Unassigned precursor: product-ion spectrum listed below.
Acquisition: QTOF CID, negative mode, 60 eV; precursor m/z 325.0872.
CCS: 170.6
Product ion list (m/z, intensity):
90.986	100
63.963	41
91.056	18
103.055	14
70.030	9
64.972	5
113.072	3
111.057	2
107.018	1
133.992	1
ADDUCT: [M-H]-
FORMULA: C14H18N2O5S
SMILES: CN1CCC(C(=O)NCCc2ccc(C(=O)O)cc2)S1(=O)=O
